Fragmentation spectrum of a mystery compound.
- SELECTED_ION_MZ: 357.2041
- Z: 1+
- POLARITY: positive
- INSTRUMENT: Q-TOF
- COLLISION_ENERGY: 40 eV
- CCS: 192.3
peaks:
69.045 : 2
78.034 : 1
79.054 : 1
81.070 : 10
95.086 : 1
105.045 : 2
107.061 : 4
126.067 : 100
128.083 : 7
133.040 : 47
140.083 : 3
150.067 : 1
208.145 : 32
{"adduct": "[M+H]+", "formula": "C18H24N6O2", "smiles": "c1(CC2CCCCC2NC(=O)c2ccc(C#N)n2C)nn(C)c(=O)n1C"}
